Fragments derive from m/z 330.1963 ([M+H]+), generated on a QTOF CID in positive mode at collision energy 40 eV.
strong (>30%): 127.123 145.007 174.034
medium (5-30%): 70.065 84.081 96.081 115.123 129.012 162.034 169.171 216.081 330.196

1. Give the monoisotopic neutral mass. 329.1885
2. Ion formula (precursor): C14H28N5O2S+
3. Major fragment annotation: 145.007 C4H5N2O2S+; 129.012 C4H5N2OS+; 127.123 C7H15N2+; 96.081 C6H10N+; 84.081 C5H10N+
4. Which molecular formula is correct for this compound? C14H27N5O2S
5. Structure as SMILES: CCN1CCN(CC(C)CNS(=O)(=O)c2cn(C)cn2)CC1
